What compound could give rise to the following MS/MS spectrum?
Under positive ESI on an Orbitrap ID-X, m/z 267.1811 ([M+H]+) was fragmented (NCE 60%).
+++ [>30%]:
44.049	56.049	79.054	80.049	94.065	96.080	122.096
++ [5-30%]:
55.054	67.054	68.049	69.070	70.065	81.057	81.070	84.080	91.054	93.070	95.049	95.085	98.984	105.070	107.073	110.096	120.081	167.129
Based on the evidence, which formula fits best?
C13H22N4O2
Functional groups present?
carbamate
Suggested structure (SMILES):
CC(C)(C)OC(=O)N1CCCCC(c2cn[nH]n2)C1
